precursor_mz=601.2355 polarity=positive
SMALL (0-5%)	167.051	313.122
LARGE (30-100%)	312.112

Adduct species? [2M+Na]+. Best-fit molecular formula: C15H16FN3O2. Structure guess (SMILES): NC(=O)C1CCN(C(=O)c2cc3cc(F)ccc3[nH]2)CC1. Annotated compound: 1-(5-fluoro-1H-indole-2-carbonyl)piperidine-4-carboxamide. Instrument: Bruker timsTOF Pro 2. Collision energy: 40 eV. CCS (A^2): 237.1.
